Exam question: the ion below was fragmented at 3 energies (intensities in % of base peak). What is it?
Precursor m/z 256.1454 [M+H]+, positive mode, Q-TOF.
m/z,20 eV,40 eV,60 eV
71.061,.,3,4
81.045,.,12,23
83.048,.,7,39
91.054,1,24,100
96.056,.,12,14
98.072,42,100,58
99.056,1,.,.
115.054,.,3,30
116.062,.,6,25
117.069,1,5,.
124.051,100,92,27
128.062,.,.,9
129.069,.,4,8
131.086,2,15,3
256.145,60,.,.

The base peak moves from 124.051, C5H6N3O+, at the lowest energy to 91.054, C7H7+, at the highest.
FRAGMENTS	131.086 C10H11+, 124.051 C5H6N3O+, 116.062 C9H8+, 115.054 C9H7+, 98.072 C4H8N3+, 96.056 C4H6N3+, 91.054 C7H7+, 83.048 C5H7O+
FORMULA	C15H17N3O
SMILES	Cn1nccc1NC(=O)CC1CC1c1ccccc1
NAME	N-(1-methyl-1H-pyrazol-5-yl)-2-[(1S,2R)-2-phenylcyclopropyl]acetamide
